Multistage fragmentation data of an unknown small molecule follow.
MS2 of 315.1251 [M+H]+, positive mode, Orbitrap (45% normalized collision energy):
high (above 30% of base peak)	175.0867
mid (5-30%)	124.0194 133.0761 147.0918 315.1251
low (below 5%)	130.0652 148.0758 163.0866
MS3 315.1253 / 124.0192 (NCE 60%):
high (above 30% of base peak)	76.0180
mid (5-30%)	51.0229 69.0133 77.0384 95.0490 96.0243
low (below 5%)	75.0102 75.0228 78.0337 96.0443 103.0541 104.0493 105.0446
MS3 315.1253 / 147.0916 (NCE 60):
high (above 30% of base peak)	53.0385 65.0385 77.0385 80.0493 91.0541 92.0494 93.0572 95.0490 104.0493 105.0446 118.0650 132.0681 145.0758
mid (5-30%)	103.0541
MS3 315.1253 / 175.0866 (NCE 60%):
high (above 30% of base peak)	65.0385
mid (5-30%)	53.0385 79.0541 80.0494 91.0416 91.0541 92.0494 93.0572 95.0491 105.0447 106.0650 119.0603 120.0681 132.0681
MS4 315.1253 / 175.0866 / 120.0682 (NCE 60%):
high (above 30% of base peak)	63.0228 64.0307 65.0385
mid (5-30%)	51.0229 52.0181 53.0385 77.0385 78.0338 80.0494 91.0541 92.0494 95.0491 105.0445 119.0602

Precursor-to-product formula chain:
C16H16FN4O2+, minus C10H13N3O gives C6H3FNO+
C16H16FN4O2+, minus C7H5FN2O2 gives C9H11N2+
C16H16FN4O2+, minus C6H5FN2O gives C10H11N2O+, minus C3H3O gives C7H8N2+
formula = C16H15FN4O2
name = 5-fluoro-N-{[5-(2-oxopyrrolidin-1-yl)pyridin-3-yl]methyl}pyridine-3-carboxamide
smiles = O=C(NCc1cncc(N2CCCC2=O)c1)c1cncc(F)c1
